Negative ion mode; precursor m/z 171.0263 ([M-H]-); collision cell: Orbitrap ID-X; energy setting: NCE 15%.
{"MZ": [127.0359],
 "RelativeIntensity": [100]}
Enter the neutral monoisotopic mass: 172.0336. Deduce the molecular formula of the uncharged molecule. C8H6F2O2. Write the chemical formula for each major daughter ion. 127.0359 C7H5F2-. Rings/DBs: 5. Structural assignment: O=C(O)Cc1ccc(F)c(F)c1. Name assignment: 3,4-Difluorophenylacetic acid.
